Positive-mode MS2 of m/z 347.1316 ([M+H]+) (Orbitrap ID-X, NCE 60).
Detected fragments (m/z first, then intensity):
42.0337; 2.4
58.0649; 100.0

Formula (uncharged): C17H16F2N4O2. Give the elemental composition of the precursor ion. C17H17F2N4O2+. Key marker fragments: 58.0649 = dimethyliminium. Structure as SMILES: c1(F)cccc(F)c1NC(=O)Nc1ccc2onc(CN(C)C)c2c1.
